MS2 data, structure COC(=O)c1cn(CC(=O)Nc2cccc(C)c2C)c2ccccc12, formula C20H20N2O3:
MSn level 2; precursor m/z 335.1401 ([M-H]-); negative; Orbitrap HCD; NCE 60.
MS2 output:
data <- data.frame(x = c(128.050, 142.030, 146.061, 172.040, 174.056),
  RelativeIntensity = c(1.000, 0.037, 0.059, 0.089, 0.184))
